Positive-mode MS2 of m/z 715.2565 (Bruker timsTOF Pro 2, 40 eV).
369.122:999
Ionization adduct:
[2M+Na]+
How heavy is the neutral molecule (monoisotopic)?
346.1329
Formula:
C18H19FN2O4
